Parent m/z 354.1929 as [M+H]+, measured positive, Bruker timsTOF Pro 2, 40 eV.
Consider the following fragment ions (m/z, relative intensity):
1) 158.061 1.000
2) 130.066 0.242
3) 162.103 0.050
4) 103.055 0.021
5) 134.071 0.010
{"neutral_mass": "353.1852", "precursor_ion": "C19H24N5O2+", "formula": "C19H23N5O2", "groups": "amide; alcohol; benzene ring; indole", "smiles": "Cc1nnc(C2CC(O)C(CNC(=O)c3ccc4ccn(C)c4c3)C2)[nH]1"}
